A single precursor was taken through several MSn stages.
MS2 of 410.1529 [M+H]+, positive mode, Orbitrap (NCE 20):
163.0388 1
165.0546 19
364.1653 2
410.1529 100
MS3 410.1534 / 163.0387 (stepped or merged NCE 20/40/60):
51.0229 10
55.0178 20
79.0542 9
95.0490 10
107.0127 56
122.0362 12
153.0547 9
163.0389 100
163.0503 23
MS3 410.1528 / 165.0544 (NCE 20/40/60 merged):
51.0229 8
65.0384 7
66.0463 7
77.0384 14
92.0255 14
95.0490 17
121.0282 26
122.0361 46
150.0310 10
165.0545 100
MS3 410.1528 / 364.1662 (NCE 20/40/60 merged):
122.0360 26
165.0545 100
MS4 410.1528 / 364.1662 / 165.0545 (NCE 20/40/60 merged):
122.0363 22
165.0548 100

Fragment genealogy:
C22H24N3O3S+, minus C13H17N3S gives C9H7O3+
C22H24N3O3S+, minus C13H15N3S gives C9H9O3+
C22H24N3O3S+, minus CH2S gives C21H22N3O3+, minus C12H13N3 gives C9H9O3+
{"formula": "C22H23N3O3S", "smiles": "COc1cccc(C(=O)Nc2c3c(nn2-c2cc(C)cc(C)c2)CSC3)c1OC"}
